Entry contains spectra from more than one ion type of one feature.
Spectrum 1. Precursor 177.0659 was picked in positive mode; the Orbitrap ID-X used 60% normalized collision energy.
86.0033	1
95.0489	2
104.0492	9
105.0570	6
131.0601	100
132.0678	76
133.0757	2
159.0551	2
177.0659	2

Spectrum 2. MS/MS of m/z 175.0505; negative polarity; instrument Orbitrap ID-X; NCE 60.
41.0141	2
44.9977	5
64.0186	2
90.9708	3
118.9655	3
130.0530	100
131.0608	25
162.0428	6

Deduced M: 176.0586 from 177.0659 as [M+H]+; 176.0578 from 175.0505 as [M-H]-.
Empirical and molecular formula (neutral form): C9H8N2O2. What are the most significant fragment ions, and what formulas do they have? from the [M+H]+ precursor, 132.0678 C8H8N2+; 131.0601 C8H7N2+. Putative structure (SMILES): O=C(O)Cc1ccc2nc[nH]c2c1.
